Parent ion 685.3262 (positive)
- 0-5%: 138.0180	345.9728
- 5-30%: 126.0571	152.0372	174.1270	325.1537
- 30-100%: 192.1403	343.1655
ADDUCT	[2M+H]+
FORMULA	C19H22N2O4
SMILES	COc1cc(=O)[nH]cc1C(=O)N1CCCC(CO)(c2ccccc2)C1
NAME	5-[3-(hydroxymethyl)-3-phenylpiperidine-1-carbonyl]-4-methoxy-1,2-dihydropyridin-2-one
INSTRUMENT	Bruker timsTOF Pro 2
COLLISION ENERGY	40 eV
CCS	258.5
